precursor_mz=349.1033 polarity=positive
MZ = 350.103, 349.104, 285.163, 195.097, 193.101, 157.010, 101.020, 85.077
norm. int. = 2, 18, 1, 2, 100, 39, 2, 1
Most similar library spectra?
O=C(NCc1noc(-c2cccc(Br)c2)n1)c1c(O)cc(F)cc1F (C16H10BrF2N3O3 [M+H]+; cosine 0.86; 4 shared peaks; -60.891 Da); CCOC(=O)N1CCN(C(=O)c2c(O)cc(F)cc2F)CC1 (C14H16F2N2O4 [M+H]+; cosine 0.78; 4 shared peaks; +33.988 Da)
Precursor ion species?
[M+H]+
Which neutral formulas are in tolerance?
C14H18F2N2O4S (+1.4 ppm), C10H17N6O6P (+3.7 ppm), C11H25ClN2O4S2 (+4.6 ppm), C9H21FN4O5S2 (+6.6 ppm); 107 CHNOPSFCl formulas within 10 ppm
Give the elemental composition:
C14H18F2N2O4S
Key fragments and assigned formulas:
193.101 C7H17N2O2S+; 157.010 C7H3F2O2+
Neutral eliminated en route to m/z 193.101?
C7H2F2O2
Double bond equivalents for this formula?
6
Which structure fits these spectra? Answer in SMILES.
c1(C(=O)N2CCN(S(=O)(=O)CC)CC2C)cc(F)cc(F)c1O
Putative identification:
2-[(2R)-4-(ethanesulfonyl)-2-methylpiperazine-1-carbonyl]-4,6-difluorophenol
Which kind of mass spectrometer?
Bruker timsTOF Pro 2
CE:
20 eV
CCS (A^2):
169.5
